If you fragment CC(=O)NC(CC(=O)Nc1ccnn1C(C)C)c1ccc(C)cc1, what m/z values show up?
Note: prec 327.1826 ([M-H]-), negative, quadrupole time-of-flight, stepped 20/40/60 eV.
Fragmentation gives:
large [over 30%]: m/z 82.0418 [C3H4N3-] 124.0885 [C6H10N3-] 285.1729 [C16H21N4O-] 327.1831 [C18H23N4O2-]
medium [5 to 30%]: m/z 226.0989 [C13H12N3O-] 268.1458 [C16H18N3O-]
small [up to 5%]: m/z 108.0200 [C4H2N3O-] 166.0991 [C8H12N3O-]
